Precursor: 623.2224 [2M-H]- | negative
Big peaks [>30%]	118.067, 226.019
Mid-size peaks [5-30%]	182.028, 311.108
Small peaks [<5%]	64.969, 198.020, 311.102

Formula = C14H20N2O4S
Fragments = 226.019 C9H8NO4S-; 182.028 C8H8NO2S-; 118.067 C8H8N-
Groups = carboxylic acid, sulfonamide, benzene ring, pyrrolidine
Name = (2R)-2-{[(2-methylpyrrolidin-1-yl)sulfonyl]amino}-3-phenylpropanoic acid
Smiles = CC1CCCN1S(=O)(=O)NC(Cc1ccccc1)C(=O)O
Instrument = Bruker timsTOF Pro 2
Collision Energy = 40 eV
Ccs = 235.7
